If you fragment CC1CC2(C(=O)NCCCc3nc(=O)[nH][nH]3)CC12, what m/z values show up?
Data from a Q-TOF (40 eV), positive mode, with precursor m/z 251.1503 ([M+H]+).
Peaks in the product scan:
Tall, > 30 % at m/z 79.054 81.070 109.065 126.067.
Medium, 5–30 % at m/z 77.038.
Short, ≤ 5 % at m/z 66.046 111.068.
Collision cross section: 162.8
